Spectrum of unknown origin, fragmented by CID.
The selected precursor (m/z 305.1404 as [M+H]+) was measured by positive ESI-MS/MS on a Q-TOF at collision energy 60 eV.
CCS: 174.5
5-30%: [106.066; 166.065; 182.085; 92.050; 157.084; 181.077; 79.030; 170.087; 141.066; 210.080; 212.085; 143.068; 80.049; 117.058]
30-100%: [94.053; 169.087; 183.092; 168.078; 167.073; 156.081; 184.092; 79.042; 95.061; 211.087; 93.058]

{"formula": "C18H16N4O", "smiles": "Cc1cc(C(=O)Nc2ccc(Cc3ccncc3)cc2)cnn1"}
